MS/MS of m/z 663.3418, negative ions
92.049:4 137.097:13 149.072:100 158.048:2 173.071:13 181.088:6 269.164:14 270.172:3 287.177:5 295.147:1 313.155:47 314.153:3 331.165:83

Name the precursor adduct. [2M-H]-
Molecule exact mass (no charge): 332.1736
Identify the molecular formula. C18H24N2O4
Parent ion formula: C36H47N4O8-
Top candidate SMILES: CNC(=O)c1ccccc1NC(=O)CC1(CC(=O)O)CCCCC1
Name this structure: 2-[1-({[2-(methylcarbamoyl)phenyl]carbamoyl}methyl)cyclohexyl]acetic acid
MS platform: Bruker timsTOF Pro 2
Which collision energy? 60 eV
CCS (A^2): 254.7
